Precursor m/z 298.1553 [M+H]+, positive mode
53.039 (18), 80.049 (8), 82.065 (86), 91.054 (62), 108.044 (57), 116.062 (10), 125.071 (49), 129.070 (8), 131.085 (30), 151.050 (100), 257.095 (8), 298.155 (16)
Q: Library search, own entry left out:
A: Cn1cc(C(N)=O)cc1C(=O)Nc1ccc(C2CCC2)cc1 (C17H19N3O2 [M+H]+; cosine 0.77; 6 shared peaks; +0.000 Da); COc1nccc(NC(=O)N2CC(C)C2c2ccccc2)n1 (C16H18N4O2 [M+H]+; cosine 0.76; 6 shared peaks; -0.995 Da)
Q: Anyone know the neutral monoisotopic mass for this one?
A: 297.1477
Q: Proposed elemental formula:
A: C17H19N3O2
Q: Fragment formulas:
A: 151.050 C7H7N2O2+, 125.071 C6H9N2O+, 108.044 C6H6NO+, 91.054 C7H7+, 82.065 C5H8N+
Q: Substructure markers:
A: 91.054 = benzyl/tropylium
Q: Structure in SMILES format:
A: Cn1cc(C(N)=O)cc1C(=O)NCC1CC1c1ccccc1
Q: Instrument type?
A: Orbitrap ID-X, MSn scans merged into one pseudo-MS2
Q: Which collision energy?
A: merged NCE 20/30/40/60
